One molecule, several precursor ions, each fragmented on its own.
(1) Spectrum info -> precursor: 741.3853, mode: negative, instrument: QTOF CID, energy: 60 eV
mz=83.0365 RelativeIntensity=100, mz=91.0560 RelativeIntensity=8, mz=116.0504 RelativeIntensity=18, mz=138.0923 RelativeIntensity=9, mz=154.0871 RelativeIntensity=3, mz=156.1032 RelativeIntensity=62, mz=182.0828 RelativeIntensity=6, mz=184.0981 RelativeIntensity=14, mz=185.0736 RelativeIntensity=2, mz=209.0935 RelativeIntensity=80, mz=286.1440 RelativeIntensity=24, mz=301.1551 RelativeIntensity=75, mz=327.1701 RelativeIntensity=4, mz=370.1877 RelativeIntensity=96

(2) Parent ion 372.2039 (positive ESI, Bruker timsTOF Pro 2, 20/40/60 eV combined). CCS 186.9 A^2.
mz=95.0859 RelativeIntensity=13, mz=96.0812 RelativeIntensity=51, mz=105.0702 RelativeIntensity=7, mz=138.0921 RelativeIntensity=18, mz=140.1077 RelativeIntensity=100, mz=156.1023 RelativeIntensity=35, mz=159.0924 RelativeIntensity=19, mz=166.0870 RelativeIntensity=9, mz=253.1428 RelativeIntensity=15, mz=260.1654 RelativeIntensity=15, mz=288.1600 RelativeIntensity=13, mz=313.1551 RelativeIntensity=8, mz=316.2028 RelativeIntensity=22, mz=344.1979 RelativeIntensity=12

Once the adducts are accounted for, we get 371.1963 from 741.3853 as [2M-H]-, 371.1966 from 372.2039 as [M+H]+.
FORMULA: C19H25N5O3
FRAGMENTS: from the [M+H]+ precursor, 260.1654 C16H22NO2+, 156.1023 C8H14NO2+, 140.1077 C8H14NO+, 138.0921 C8H12NO+, 96.0812 C6H10N+
SMILES: Cc1nnnn1C(Cc1ccccc1)C(=O)N1CCCC(CCC(=O)O)C1
